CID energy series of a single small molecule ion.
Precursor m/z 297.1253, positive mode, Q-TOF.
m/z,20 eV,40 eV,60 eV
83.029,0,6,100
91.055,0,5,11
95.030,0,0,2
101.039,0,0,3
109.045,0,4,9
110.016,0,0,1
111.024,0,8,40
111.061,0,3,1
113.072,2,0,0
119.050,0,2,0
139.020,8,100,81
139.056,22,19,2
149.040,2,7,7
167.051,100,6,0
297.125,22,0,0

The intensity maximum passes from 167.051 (C9H8FO2+) at low energy to 83.029 (C5H4F+) at high energy.
1. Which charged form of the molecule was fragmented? [M+H]+
2. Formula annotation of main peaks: 167.051 C9H8FO2+, 139.056 C8H8FO+, 139.020 C7H4FO2+, 111.024 C6H4FO+, 91.055 C7H7+, 83.029 C5H4F+
3. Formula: C14H17FN2O4
4. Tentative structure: CCOc1c(F)cccc1C(=O)N1CCC(O)(C(N)=O)C1
